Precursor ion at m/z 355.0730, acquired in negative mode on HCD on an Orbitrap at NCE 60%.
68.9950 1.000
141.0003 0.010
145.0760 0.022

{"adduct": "[M-H]-", "candidate_formulas": "C16H15F3N2O2S (-1.0 ppm), C12H22FN2O3PS2 (+2.6 ppm), C11H10F2N8O4 (+2.7 ppm), C10H21Cl2F3N4S (-3.7 ppm); 65 CHNOPSFCl formulas within 5 ppm", "formula": "C16H15F3N2O2S", "smiles": "C(=NS(=O)(=O)c1ccccc1)(Nc1ccccc1CC)C(F)(F)F"}
